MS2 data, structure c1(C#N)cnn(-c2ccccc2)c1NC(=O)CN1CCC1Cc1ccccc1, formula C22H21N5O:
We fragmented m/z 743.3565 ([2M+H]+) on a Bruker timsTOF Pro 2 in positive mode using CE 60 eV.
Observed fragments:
[91.056,32] [C7H7+] [131.085,329] [C10H11+] [160.113,315] [C11H14N+] [185.082,92] [C10H9N4+] [197.083,1000] [C11H9N4+] [254.104,151] [C13H12N5O+]
[372.184,80] [C22H22N5O+]
